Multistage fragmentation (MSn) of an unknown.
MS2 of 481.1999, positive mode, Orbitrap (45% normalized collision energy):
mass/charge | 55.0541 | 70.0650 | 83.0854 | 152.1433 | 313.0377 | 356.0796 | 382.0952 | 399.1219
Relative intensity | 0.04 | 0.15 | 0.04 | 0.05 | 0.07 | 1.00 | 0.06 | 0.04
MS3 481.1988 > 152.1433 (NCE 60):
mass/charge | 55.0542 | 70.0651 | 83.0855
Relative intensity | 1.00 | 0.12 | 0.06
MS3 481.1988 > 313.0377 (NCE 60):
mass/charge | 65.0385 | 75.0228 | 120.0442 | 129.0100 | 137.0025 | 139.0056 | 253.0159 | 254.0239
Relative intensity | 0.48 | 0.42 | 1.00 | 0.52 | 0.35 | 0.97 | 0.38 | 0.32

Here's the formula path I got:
C26H30ClN4O3+ -(C16H12ClN3O3)-> C10H18N+
C26H30ClN4O3+ -(C10H20N2)-> C16H10ClN2O3+
Question: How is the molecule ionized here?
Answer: [M+H]+
Question: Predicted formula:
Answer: C26H29ClN4O3
Question: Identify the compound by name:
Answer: methyl 3-(4-chlorophenyl)-2-(4-cyclohexylpiperazin-1-yl)-4-oxo-3,4-dihydroquinazoline-7-carboxylate
Question: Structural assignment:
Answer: COC(=O)c1ccc2c(=O)n(-c3ccc(Cl)cc3)c(N3CCN(C4CCCCC4)CC3)nc2c1
